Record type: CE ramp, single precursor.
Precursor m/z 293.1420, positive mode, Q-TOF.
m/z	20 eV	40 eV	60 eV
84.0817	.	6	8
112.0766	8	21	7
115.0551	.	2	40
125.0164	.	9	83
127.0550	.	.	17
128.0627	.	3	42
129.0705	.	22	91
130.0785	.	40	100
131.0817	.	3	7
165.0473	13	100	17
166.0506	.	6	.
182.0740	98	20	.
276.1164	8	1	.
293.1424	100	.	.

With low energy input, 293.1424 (C16H22ClN2O+) is the prominent product ion; with high energy input, 130.0785 (C10H10+) is.
adduct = [M+H]+
fragments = 182.0740 C10H13ClN+; 165.0473 C10H10Cl+; 130.0785 C10H10+; 129.0705 C10H9+; 128.0627 C10H8+; 127.0550 C10H7+; 125.0164 C7H6Cl+; 115.0551 C9H7+
formula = C16H21ClN2O
smiles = NC1CCC(C(=O)N2CCCC2c2ccccc2Cl)C1
name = 3-[2-(2-chlorophenyl)pyrrolidine-1-carbonyl]cyclopentan-1-amine
